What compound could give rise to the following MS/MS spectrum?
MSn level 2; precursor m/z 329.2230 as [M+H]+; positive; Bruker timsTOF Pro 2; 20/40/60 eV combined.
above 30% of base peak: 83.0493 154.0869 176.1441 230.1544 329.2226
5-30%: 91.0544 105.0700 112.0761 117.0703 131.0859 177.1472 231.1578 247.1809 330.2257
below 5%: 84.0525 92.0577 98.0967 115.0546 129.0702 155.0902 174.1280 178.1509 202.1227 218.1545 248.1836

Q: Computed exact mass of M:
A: 328.2151
Q: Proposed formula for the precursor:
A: C20H29N2O2+
Q: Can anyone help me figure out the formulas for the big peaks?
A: 247.1809 C15H23N2O+; 230.1544 C15H20NO+; 176.1441 C12H18N+; 154.0869 C8H12NO2+; 117.0703 C9H9+; 112.0761 C6H10NO+; 91.0544 C7H7+; 83.0493 C5H7O+
Q: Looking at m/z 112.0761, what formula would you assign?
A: C6H10NO+
Q: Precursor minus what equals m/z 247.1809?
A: C5H6O
Q: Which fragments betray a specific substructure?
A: 91.0544 = benzyl/tropylium
Q: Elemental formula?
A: C20H28N2O2
Q: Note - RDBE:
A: 8
Q: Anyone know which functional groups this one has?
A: amide, benzene ring
Q: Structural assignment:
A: CC1CC1C(=O)NCCC(=O)N1CCCC(c2ccccc2)CC1
